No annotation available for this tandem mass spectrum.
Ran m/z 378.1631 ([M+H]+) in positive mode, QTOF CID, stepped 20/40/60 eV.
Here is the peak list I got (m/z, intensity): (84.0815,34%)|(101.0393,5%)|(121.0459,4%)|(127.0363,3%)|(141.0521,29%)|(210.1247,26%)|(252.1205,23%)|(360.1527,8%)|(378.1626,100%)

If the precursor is [M+H]+, then M = 378.1631 - 1.0073 = 377.1558 Da.
Even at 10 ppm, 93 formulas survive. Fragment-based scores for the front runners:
C14H19N9O4 -0.5 ppm, 100%
C16H22F3N3O4 -1.1 ppm, 100%
C19H21F2N3O3 +1.9 ppm, 100%
C11H20FN9O5 -3.5 ppm, 100%
C13H23F4N3O5 -4.1 ppm, 100%
Fragments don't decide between C19H21F2N3O3 and C14H19N9O4 here. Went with C19H21F2N3O3 (+1.9 ppm, RDBE 10).
Taking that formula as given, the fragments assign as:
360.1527 C19H20F2N3O2+, loss of water (H2O)
252.1205 C14H16F2NO+, loss of C5H6N2O2
141.0521 C8H7F2+, loss of C11H15N3O3
84.0815 C5H10N+, loss of C14H12F2N2O3; tetrahydropyridinium (piperidine type)
Fragments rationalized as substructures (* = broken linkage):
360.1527 *C(=O)c1cnn(C2CCN(C(=O)CCc3cccc(F)c3F)CC2)c1C
252.1205 *C1CCN(C(=O)CCc2cccc(F)c2F)CC1
141.0521 *CCc1cccc(F)c1F
84.0815 *C1CCN(*)CC1
Everything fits Cc1c(C(=O)O)cnn1C1CCN(C(=O)CCc2cccc(F)c2F)CC1, a C19H21F2N3O3 molecule.
